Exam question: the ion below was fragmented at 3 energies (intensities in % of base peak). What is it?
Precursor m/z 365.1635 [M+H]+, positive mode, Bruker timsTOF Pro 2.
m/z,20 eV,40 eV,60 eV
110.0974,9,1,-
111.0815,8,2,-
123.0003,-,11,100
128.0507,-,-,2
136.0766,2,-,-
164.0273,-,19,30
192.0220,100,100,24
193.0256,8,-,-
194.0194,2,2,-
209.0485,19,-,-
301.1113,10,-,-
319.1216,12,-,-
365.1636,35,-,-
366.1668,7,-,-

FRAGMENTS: 319.1216 C17H20ClN2O2+, 209.0485 C10H10ClN2O+, 192.0220 C10H7ClNO+, 164.0273 C9H7ClN+
FORMULA: C19H25ClN2O3
SMILES: CCOC1CC(CO)(NC(=O)c2c(Cl)c3ccccc3n2C)C1(C)C
NAME: 3-chloro-N-[3-ethoxy-1-(hydroxymethyl)-2,2-dimethylcyclobutyl]-1-methyl-1H-indole-2-carboxamide
